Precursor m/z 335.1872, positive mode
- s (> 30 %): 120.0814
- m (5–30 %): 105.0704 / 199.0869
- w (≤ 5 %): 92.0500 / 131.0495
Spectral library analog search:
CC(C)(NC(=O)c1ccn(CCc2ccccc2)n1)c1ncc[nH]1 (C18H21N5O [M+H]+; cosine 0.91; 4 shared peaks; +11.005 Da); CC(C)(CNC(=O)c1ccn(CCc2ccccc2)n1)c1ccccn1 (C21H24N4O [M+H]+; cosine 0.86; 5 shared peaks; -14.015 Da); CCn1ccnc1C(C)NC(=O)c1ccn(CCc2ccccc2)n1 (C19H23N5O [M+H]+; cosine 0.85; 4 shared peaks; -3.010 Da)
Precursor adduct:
[M+H]+
Formula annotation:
C20H22N4O
Major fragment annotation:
199.0869 C12H11N2O+; 120.0814 C8H10N+; 105.0704 C8H9+; 92.0500 C6H6N+
How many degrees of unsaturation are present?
12
Structural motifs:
amide; benzene ring; pyridine; pyrazole
Structure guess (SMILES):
c1ccccc1CCn1ccc(C(=O)NCCc2ncccc2C)n1
Can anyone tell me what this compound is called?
N-[2-(3-methylpyridin-2-yl)ethyl]-1-(2-phenylethyl)-1H-pyrazole-3-carboxamide
Which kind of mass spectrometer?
Bruker timsTOF Pro 2
Which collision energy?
40 eV
Collision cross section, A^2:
186.5
